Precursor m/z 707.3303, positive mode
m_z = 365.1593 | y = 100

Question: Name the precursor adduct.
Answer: [2M+Na]+
Question: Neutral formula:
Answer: C18H22N4O3
Question: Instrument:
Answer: Bruker timsTOF Pro 2
Question: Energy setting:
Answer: stepped 20/40/60 eV
Question: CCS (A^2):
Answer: 250.2
